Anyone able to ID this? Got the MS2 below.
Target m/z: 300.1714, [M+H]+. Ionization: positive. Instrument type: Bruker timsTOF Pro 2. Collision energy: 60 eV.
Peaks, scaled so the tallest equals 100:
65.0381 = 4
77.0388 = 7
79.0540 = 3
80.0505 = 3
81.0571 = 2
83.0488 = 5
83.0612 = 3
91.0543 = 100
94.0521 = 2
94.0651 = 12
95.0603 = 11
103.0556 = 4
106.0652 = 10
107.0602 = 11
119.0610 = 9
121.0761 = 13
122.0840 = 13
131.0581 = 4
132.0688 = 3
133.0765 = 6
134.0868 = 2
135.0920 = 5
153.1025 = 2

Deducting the [M+H]+ adduct from the precursor gives 300.1714 - 1.0073 = 299.1641 Da.
A 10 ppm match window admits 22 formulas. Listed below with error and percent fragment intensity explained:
C10H21N9S +0.2 ppm, 98%
C14H22FN3O3 -1.3 ppm, 99%
C17H21N3O2 +2.5 ppm, 98%
C12H22ClN7 +5.4 ppm, 98%
Fragment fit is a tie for C17H21N3O2 and C14H22FN3O3. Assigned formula C17H21N3O2 (+2.5 ppm, RDBE 9).
The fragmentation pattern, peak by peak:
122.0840 C7H10N2+, loss of C10H12NO2
121.0761 C7H9N2+, loss of C10H13NO2
95.0603 C5H7N2+, loss of C12H15NO2
94.0651 C6H8N+, loss of C11H14N2O2
91.0543 C7H7+, loss of C10H15N3O2
Portions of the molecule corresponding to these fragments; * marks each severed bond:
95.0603 *C(*)c1ccnn1C
91.0543 *C1C=CC=CC=C1
So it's Cn1nccc1C1OCCC1CNC(=O)C1C=CC=CC=C1, which fits C17H21N3O2.
Isomers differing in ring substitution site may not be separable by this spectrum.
